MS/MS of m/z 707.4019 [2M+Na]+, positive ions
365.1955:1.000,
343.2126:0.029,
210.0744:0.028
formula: C19H26N4O2
fragments: 365.1955 C19H26N4NaO2+
smiles: CCC(C)NC(=O)c1ccc(NC(=O)c2ccn(C(C)C)n2)c(C)c1
instrument: Bruker timsTOF Pro 2
collision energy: 40 eV
ccs: 280.7
